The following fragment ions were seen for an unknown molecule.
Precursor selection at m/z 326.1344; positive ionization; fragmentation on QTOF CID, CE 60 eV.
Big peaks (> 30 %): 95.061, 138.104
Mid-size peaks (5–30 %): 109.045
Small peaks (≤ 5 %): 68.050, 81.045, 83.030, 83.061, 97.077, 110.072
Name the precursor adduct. [M+H]+. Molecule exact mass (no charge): 325.1260. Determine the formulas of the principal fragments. 109.045 C7H6F+. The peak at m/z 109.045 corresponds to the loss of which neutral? C8H15N3O2S. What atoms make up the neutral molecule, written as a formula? C15H20FN3O2S. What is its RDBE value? 7. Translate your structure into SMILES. Cc1cc(F)ccc1S(=O)(=O)N(Cc1cnn(C)c1)C(C)C.
